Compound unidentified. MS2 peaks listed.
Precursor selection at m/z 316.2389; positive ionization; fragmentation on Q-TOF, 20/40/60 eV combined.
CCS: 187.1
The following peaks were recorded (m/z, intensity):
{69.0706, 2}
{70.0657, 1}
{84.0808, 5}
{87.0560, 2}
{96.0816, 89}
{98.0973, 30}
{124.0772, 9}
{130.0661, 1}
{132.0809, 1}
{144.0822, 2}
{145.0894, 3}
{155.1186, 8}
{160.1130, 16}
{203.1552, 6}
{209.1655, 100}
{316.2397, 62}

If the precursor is [M+H]+, then M = 316.2389 - 1.0073 = 315.2316 Da.
Formula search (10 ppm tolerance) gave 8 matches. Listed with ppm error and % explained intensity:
C19H29N3O +1.8 ppm, 97%
C16H30FN3O2 -1.8 ppm, 90%
C12H26FN9 +6.7 ppm, 86%
Selected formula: C19H29N3O (error +1.8 ppm, RDBE 7).
Peak-by-peak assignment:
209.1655 C12H21N2O+, loss of C7H9N
203.1552 C13H19N2+, loss of C6H11NO
160.1130 C11H14N+, loss of C8H16N2O
155.1186 C8H15N2O+, loss of C11H15N
124.0772 C7H10NO+, loss of C12H20N2
98.0973 C6H12N+, loss of C13H18N2O
96.0816 C6H10N+, loss of C13H20N2O
Give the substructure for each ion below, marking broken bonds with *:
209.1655 *C1CCN(CC(=O)NC2CCCC2)CC1
203.1552 *CN1CCC(Nc2ccc(C)cc2)CC1
124.0772 *CC(=O)NC1CCCC1
98.0973 *CN1CCC(*)CC1
It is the C19H29N3O compound drawn as Cc1ccc(NC2CCN(CC(=O)NC3CCCC3)CC2)cc1.
